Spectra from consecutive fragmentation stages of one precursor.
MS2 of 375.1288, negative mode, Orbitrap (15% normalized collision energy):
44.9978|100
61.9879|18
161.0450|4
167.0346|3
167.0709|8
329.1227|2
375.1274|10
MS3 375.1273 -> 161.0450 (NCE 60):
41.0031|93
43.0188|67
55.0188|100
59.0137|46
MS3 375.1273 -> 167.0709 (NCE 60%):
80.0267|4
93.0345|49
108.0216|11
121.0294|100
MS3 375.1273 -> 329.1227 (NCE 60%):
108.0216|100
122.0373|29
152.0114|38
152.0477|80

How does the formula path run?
C16H23O10- -(C10H14O5)-> C6H9O5-
C16H23O10- -(C7H12O7)-> C9H11O3-
C16H23O10- -(CH2O2)-> C15H21O8-
ADDUCT: [M+HCOO]-
FORMULA: C15H22O8
SMILES: COc1cc(CCO)ccc1OC1OC(CO)C(O)C(O)C1O
NAME: Homovanillyl alcohol 4-O-glucoside
REPORTED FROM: Saussurea medusa
